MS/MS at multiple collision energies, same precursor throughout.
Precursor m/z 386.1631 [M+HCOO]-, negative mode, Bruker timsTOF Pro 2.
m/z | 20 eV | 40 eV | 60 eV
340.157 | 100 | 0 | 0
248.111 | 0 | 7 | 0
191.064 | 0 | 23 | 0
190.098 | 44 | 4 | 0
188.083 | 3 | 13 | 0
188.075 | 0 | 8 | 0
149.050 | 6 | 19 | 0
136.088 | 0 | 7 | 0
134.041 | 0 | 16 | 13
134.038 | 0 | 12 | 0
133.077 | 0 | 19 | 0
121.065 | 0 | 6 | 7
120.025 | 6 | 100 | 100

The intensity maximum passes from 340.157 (C18H19FN5O-) at low energy to 120.025 (C7H3FN-) at high energy.
Q: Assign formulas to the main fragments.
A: 340.157 C18H19FN5O-; 190.098 C10H12N3O-; 188.083 C10H10N3O-; 149.050 C8H6FN2-; 134.041 C8H5FN-; 133.077 C8H9N2-; 120.025 C7H3FN-
Q: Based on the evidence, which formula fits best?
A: C18H20FN5O
Q: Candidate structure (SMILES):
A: CN1C(=O)CCC(NCc2ccc(C#N)c(F)c2)C1c1ccnn1C
